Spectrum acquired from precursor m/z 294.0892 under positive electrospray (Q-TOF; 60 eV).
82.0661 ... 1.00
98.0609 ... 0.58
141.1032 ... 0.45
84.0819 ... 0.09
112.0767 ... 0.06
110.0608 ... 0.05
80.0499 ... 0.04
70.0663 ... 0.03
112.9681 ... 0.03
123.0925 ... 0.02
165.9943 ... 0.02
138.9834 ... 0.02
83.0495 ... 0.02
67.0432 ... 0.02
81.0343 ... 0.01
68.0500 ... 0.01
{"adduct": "[M+H]+", "neutral_mass": "293.0810", "formula": "C11H14F3N3OS", "fragments": "141.1032 C7H13N2O+; 112.0767 C6H10NO+; 110.0608 C6H8NO+; 98.0609 C5H8NO+; 84.0819 C5H10N+; 82.0661 C5H8N+; 80.0499 C5H6N+", "rdbe": "5", "smiles": "CNC(=O)C1CCN(Cc2ncc(C(F)(F)F)s2)C1"}
